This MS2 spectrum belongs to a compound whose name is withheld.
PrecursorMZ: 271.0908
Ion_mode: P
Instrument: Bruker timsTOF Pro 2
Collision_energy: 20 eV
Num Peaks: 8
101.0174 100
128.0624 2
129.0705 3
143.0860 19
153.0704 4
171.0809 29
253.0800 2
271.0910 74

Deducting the [M+H]+ adduct from the precursor gives 271.0908 - 1.0073 = 270.0835 Da.
Of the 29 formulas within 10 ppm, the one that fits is C15H14N2OS (+3.1 ppm, RDBE 10).
Going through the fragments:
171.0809 C12H11O+, loss of C3H4N2S
153.0704 C12H9+, loss of C3H6N2OS
143.0860 C11H11+, loss of C4H4N2OS
129.0705 C10H9+, loss of C5H6N2OS
101.0174 C3H5N2S+, loss of C12H10O
Cleavage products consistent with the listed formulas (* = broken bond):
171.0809 *C(=O)C1CC12CCc1ccccc12
143.0860 *C1CC12CCc1ccccc12
129.0705 *CC1(*)CCc2ccccc21
101.0174 *Nc1nccs1
All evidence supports C15H14N2OS with the connectivity O=C(Nc1nccs1)C1CC12CCc1ccccc12.
